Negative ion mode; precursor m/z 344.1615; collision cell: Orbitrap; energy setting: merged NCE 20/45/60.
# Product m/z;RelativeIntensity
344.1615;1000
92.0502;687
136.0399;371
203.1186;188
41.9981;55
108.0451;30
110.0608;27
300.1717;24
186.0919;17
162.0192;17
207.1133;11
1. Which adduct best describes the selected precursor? [M-H]-
2. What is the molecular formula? C18H23N3O4
3. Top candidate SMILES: O=C(O)c1ccc(NC(=O)C2CCN(C(=O)N3CCCC3)CC2)cc1
